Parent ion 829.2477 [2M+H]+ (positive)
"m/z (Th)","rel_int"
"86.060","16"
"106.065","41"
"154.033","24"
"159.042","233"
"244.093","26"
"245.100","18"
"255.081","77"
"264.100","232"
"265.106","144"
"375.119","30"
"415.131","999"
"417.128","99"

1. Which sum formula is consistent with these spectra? C19H21F3N2O3S
2. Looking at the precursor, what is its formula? C38H43F6N4O6S2+
3. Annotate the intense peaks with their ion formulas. 106.065 C7H8N+
4. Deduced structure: Cc1ccc(NCc2ccccc2C(F)(F)F)cc1S(=O)(=O)N1CCOCC1
5. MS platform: Bruker timsTOF Pro 2
6. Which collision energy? stepped 20/40/60 eV
7. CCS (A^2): 264.1
